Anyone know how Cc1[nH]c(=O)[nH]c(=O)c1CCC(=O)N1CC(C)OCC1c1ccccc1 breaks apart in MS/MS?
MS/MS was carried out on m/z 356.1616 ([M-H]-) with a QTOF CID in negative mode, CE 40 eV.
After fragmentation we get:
82.030, 2 C4H4NO-
91.055, 8 C7H7-
117.034, 19 C8H5O-
119.049, 4 C8H7O-
125.035, 100 C5H5N2O2-
130.066, 6 C9H8N-
132.082, 55 C9H10N-
137.035, 24 C6H5N2O2-
138.043, 9 C6H6N2O2-
160.077, 4 C10H10NO-
179.046, 7 C8H7N2O3-
356.164, 25 C19H22N3O4-
